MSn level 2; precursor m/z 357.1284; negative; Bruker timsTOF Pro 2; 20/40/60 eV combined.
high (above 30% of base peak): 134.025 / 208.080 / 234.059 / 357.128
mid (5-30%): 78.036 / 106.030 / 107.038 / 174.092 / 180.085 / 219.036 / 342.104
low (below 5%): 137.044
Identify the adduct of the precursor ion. [M-H]-
neutral_monoisotopic_mass: 358.1351
Formula, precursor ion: C19H21N2O3S-
Q: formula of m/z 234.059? C12H12NO2S-
Determine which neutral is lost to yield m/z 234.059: C7H9NO
Top-ranked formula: C19H22N2O3S
DBE: 10
Functional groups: amide, methoxy, benzene ring, thiophene
Give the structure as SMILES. COc1ccc(NC(=O)CN(C)C(=O)c2csc3c2CCCC3)cc1
